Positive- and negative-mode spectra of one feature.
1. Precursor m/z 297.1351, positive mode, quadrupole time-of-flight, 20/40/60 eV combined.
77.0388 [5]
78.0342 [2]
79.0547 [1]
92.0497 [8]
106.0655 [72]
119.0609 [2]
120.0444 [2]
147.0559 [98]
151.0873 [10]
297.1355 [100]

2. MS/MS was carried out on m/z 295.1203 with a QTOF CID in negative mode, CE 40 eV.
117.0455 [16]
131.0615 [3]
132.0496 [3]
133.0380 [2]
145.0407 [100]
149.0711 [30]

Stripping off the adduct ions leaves 296.1278 from 297.1351 as [M+H]+, 296.1276 from 295.1203 as [M-H]-.
1. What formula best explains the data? C16H16N4O2
2. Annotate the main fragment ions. from the [M+H]+ precursor, 151.0873 C8H11N2O+, 147.0559 C8H7N2O+, 106.0655 C7H8N+, 92.0497 C6H6N+, 77.0388 C6H5+
3. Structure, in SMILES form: O=C(CCc1ccncc1)NCc1ccc2[nH]c(=O)[nH]c2c1
